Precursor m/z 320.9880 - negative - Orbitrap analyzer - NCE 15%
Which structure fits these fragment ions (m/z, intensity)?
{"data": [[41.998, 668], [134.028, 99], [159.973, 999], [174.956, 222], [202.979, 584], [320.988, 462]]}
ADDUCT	[M-H]-
FORMULA	C11H12Cl2N2O3S
FRAGMENTS	202.979 C7H5Cl2N2O-; 159.973 C6H4Cl2N-; 134.028 C4H8NO2S-; 41.998 CNO-
RDBE	6
SMILES	O=C(Nc1ccc(Cl)c(Cl)c1)NC1CCS(=O)(=O)C1
